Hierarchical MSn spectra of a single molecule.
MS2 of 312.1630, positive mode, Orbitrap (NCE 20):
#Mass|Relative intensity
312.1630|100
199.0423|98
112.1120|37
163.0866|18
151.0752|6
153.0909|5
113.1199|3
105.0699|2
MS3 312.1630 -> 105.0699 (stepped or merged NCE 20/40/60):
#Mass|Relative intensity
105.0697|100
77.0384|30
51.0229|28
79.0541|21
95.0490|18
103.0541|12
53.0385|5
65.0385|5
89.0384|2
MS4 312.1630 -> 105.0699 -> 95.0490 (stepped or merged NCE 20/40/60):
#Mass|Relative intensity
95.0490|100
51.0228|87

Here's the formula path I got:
C16H26NO3S+ -(C8H17NO3S)-> C8H9+
- Precursor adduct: [M+H]+
- Composition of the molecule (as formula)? C16H25NO3S
- Connectivity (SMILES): COc1c(C)cc(S(=O)(=O)N2CC(C)CC(C)C2)cc1C
- Compound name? 1-[(4-methoxy-3,5-dimethylphenyl)sulfonyl]-3,5-dimethylpiperidine
